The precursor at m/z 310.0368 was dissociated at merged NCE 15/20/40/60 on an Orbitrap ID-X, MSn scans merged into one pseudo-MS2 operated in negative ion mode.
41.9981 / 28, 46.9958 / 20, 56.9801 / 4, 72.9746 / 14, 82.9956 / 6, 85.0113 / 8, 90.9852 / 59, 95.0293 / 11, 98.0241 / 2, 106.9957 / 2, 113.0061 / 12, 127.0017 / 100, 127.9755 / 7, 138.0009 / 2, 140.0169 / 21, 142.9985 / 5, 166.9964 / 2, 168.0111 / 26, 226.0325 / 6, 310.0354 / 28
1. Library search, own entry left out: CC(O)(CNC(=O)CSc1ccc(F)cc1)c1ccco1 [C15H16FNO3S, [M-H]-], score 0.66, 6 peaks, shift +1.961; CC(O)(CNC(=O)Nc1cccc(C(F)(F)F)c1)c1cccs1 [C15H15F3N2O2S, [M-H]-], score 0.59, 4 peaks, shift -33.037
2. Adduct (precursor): [M-H]-
3. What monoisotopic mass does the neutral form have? 311.0450
4. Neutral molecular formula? C14H14FNO2S2
5. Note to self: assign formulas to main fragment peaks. 168.0111 C7H6NO2S-; 140.0169 C6H6NOS-; 127.0017 C6H4FS-; 46.9958 CH3S-; 41.9981 CNO-
6. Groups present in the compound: amide, alcohol, thioether, benzene ring, thiophene, aryl fluoride
7. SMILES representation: O=C(CSc1ccc(F)cc1)NCC(O)c1ccsc1
